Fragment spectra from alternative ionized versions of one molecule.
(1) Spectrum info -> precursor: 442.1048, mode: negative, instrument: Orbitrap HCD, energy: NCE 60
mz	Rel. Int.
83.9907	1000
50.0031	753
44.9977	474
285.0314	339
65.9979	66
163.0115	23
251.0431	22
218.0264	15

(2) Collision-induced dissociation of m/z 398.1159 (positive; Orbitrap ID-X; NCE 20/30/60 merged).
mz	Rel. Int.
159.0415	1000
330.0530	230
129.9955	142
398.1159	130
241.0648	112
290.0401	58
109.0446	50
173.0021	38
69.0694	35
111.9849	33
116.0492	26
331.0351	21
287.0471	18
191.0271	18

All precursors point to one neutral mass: 397.1066 from 442.1048 as [M+HCOO]-; 397.1086 from 398.1159 as [M+H]+.
{"formula": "C18H18F3N3O2S", "fragments": "from the [M+HCOO]- precursor, 285.0314 C12H8F3N2OS-; 50.0031 C3N-", "smiles": "c1ccc(CNC(=O)c2csc(C(=O)NC3CCCC3)n2)cc1C(F)(F)F", "name": "N2-CYCLOPENTYL-N4-{[3-(TRIFLUOROMETHYL)PHENYL]METHYL}-1,3-THIAZOLE-2,4-DICARBOXAMIDE"}
